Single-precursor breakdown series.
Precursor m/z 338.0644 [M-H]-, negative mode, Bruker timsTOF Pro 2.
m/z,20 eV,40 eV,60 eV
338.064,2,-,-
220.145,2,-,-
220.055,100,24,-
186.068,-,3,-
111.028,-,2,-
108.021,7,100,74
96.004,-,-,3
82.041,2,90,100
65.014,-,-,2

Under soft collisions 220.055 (C10H10N3OS-) leads; under hard collisions 82.041 (C3H4N3-) leads.
Which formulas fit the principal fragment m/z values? 220.055 C10H10N3OS-; 108.021 C4H2N3O-; 82.041 C3H4N3-. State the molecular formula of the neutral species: C14H17N3O3S2. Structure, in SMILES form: CC(C(=O)Nc1ccnn1C1CCS(=O)(=O)C1)c1cccs1.
